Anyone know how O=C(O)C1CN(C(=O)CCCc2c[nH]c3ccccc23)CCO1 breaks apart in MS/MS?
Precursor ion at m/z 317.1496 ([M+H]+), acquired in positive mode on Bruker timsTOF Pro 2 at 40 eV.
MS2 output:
86.0600 19 C4H8NO+; 117.0586 8 C8H7N+; 117.0702 2; 130.0500 8 C5H8NO3+; 130.0657 60 C9H8N+; 132.0661 8 C5H10NO3+; 140.0714 3 C7H10NO2+; 143.0739 8 C10H9N+; 144.0817 58 C10H10N+; 158.0968 29 C11H12N+; 167.0734 7 C12H9N+; 168.0807 42 C12H10N+; 186.0919 100 C12H12NO+; 200.0919 16 C9H14NO4+
Ion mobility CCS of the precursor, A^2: 168.7
